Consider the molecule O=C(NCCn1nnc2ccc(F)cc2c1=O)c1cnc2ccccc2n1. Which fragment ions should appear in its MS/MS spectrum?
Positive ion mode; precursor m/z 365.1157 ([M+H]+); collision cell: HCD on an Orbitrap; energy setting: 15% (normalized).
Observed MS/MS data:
[
(147.056) 59
(164.051) 43
(199.098) 979
(200.082) 999 C11H10N3O+
(207.057) 42
(294.068) 52
(337.110) 63
]
